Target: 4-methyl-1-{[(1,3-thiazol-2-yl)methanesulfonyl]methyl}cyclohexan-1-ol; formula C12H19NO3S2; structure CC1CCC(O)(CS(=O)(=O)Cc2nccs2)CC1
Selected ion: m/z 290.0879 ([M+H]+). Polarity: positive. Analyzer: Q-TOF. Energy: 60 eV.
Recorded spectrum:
Small peaks, 0-5%: 91.0555 [C7H7+] / 101.0088 / 79.0551 [C6H7+] / 80.0612 [C6H8+] / 81.0692 [C6H9+] / 93.0681 [C7H9+] / 94.0763 [C7H10+] | Mid-size peaks, 5-30%: 98.0057 [C4H4NS+] / 109.1017 [C8H13+] / 150.0337 | Big peaks, 30-100%: 99.0142 [C4H5NS+]
Ion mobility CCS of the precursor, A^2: 163.7
